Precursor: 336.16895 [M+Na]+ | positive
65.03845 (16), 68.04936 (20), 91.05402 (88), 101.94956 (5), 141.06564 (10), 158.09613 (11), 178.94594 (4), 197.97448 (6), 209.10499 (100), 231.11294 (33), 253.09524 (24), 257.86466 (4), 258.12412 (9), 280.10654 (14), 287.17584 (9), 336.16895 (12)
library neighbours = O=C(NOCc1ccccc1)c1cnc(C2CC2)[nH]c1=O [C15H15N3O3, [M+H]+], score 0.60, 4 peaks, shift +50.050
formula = C18H23N3O2
fragments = 231.11294 C13H15N2O2+; 209.10499 C12H14N2Na+; 91.05402 C7H7+
smiles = CC(C)(C)OC(=O)N1CC2CC1C(C#N)N2Cc1ccccc1
instrument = Orbitrap ID-X, MSn scans merged into one pseudo-MS2
collision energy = NCE 20/30/40/60 merged
